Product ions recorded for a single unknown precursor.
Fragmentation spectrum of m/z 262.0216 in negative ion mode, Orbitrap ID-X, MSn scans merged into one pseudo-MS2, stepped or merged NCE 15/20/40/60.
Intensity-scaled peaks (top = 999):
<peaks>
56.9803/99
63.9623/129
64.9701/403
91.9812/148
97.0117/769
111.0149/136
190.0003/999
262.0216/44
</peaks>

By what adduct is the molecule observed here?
[M-H]-
Mass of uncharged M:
263.0286
Parent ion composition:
C9H12NO4S2-
The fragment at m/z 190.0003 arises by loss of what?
C3H4O2
What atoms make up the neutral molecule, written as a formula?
C9H13NO4S2
Calc. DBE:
4
Proposed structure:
Cc1ccc(S(=O)(=O)N(C)CCC(=O)O)s1
